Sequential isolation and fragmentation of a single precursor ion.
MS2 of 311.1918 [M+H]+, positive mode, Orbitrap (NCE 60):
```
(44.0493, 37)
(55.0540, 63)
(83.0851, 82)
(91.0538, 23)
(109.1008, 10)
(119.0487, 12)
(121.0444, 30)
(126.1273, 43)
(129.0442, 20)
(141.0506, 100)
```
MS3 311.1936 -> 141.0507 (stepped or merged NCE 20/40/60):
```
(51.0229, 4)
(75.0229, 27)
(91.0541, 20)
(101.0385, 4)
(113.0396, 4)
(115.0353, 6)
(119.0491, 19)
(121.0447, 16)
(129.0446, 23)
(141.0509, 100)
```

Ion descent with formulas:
C17H25F2N2O+ -(C9H18N2O)-> C8H7F2+
{"formula": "C17H24F2N2O", "smiles": "C(N)(CC1CCCCC1)C(=O)NC(C)c1ccc(F)c(F)c1"}
